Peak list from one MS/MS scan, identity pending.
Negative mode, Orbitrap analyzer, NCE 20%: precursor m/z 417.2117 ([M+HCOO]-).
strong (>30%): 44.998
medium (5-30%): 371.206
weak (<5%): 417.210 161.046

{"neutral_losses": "CH2O2 (formic acid from the adduct) to 371.206", "formula": "C19H32O7", "class": "Lipids and lipid-like molecules / Prenol lipids", "groups": "ketone; alcohol; glycoside", "smiles": "CC(=O)C=CC1C(C)CC(OC2OC(CO)C(O)C(O)C2O)CC1(C)C", "reported_from": "Alangium premnifolium"}
